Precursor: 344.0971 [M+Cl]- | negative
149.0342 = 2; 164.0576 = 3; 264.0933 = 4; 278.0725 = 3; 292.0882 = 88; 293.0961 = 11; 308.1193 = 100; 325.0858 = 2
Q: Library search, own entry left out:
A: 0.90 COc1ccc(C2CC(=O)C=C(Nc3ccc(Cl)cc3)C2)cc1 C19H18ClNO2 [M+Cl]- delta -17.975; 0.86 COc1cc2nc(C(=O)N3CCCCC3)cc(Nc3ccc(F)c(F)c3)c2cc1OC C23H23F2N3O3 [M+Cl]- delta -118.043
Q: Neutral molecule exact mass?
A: 309.1277
Q: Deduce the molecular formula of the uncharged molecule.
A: C18H16FN3O
Q: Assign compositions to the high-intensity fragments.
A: 308.1193 C18H15FN3O-; 293.0961 C17H12FN3O-; 292.0882 C17H11FN3O-; 264.0933 C16H11FN3-
Q: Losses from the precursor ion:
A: ClH (hydrogen chloride) to 308.1193
Q: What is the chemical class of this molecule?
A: Isoquinolones and derivatives
Q: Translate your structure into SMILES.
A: c1cc(F)cc2c1c1[nH]c(C(C)(C)C)nc1c1cc[nH]c(=O)c21
Q: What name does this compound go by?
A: Pyridone 6
Q: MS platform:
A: Orbitrap ID-X, MSn scans merged into one pseudo-MS2
Q: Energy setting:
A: stepped or merged NCE 15/20/40/60
